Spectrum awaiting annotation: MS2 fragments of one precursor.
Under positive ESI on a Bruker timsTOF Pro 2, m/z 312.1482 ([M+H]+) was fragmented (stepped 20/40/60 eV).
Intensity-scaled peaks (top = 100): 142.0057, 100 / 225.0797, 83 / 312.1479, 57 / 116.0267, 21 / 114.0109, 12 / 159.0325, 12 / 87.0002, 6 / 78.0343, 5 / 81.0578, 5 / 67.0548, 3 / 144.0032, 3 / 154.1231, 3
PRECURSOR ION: C15H23ClN3O2+
FORMULA: C15H22ClN3O2
RDBE: 6
SMILES: Cn1cc(Cl)cc1C(=O)NC1CCCC1N1CCC(O)C1
NAME: 4-chloro-N-[(1R,2S)-2-(3-hydroxypyrrolidin-1-yl)cyclopentyl]-1-methyl-1H-pyrrole-2-carboxamide
